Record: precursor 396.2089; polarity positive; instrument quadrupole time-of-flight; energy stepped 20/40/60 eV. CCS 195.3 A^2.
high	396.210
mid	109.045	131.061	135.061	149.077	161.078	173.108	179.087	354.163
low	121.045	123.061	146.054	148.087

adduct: [M+H]+
formula: C23H26FN3O2
smiles: CC(C)n1c(CNC(=O)C2(c3cccc(F)c3)CCOCC2)nc2ccccc21
